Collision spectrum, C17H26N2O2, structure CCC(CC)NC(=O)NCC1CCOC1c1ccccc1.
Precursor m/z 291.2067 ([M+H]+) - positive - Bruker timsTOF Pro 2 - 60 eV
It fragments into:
+++ >30%: 128.062 [C10H8+] | ++ 5-30%: 91.055 [C7H7+] / 115.055 [C9H7+] / 127.055 [C10H7+] | + <5%: 102.047 [C8H6+] / 117.070 [C9H9+] / 141.071 [C11H9+]
